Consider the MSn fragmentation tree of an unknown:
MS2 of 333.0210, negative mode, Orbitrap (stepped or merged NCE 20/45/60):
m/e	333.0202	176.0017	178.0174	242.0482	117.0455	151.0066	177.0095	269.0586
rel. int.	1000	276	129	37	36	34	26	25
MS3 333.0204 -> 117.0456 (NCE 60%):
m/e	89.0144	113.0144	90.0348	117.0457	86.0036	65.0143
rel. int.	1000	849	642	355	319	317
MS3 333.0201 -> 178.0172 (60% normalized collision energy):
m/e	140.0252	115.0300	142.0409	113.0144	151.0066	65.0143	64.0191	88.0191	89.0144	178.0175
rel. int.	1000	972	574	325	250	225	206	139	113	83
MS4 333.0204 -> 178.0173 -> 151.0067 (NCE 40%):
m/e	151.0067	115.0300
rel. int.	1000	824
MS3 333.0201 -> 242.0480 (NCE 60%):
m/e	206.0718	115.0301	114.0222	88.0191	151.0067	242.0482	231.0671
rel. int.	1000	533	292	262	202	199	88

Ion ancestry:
C14H10ClN4O2S- -(C6H5NO2S)-> C8H5ClN3- -(CHN)-> C7H4ClN2-
1. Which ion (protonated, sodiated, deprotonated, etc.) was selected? [M-H]-
2. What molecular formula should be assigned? C14H11ClN4O2S
3. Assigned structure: Nc1ccc(S(=O)(=O)Nc2cnc3c(Cl)cccc3n2)cc1
4. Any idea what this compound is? Chlorsulfaquinoxaline
